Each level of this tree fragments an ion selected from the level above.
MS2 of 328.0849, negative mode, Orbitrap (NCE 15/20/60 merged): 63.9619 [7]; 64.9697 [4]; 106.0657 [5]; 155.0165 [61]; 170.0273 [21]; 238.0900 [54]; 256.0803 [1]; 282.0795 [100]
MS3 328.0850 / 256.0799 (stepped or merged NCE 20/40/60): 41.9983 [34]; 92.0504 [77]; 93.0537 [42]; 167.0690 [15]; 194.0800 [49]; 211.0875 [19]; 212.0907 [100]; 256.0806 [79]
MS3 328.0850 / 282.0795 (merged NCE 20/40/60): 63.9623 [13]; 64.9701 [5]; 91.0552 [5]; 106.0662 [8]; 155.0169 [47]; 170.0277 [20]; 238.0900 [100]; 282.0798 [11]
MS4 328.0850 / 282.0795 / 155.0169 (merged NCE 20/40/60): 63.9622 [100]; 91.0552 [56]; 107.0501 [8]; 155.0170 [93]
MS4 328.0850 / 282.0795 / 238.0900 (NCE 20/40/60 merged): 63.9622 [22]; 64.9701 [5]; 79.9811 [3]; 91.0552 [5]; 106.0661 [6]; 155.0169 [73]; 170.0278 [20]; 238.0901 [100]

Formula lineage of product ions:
C14H18NO6S-, minus CH2O2 gives C13H16NO4S-, minus C6H9NO2 gives C7H7O2S-
C14H18NO6S-, minus CH2O2 gives C13H16NO4S-, minus CO2 gives C12H16NO2S-
adduct: [M+HCOO]-
formula: C13H17NO4S
smiles: c1cc(S(=O)(=O)N2CCCC(C(=O)O)C2)ccc1C
